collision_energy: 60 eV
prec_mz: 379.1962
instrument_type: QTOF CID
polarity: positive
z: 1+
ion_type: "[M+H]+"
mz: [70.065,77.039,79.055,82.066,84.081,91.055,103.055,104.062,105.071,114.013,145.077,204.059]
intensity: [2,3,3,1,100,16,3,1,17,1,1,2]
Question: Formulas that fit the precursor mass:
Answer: C23H32Cl2 (+2.2 ppm), C22H26N4S (+2.9 ppm), C16H31ClN4O2S (+8.7 ppm), C15H31N4O3PS (+9.2 ppm); 69 CHNOPSFCl formulas within 10 ppm
Question: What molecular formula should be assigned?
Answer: C22H26N4S
Question: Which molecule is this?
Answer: 4-benzyl-3-[(2-phenylethyl)sulfanyl]-5-[(pyrrolidin-1-yl)methyl]-4H-1,2,4-triazole
Question: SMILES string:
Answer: c1ccc(CCSc2nnc(CN3CCCC3)n2Cc2ccccc2)cc1
